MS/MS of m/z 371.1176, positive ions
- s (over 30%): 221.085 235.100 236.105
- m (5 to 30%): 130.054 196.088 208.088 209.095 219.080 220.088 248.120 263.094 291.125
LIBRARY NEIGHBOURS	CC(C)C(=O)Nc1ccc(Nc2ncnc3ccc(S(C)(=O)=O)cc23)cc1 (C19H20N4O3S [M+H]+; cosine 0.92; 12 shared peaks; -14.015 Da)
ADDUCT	[M+H]+
CANDIDATE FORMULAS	C11H18N10OS2 (-0.9 ppm), C18H18N4O3S (+1.0 ppm), C13H13F3N8O2 (-2.8 ppm), C14H26O7S2 (-4.5 ppm), C18H21ClF2N2S (+5.7 ppm); 124 CHNOPSFCl formulas within 10 ppm
FORMULA	C18H18N4O3S
PRECURSOR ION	C18H19N4O3S+
SMILES	c1(NC(=O)CC)ccc(Nc2ncnc3ccc(S(C)(=O)=O)cc23)cc1
INSTRUMENT	Bruker timsTOF Pro 2
COLLISION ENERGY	60 eV
CCS	200.6
